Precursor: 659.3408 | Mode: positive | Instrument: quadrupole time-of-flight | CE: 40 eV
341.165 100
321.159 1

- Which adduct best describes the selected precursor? [2M+Na]+
- What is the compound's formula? C15H24F2N2O3
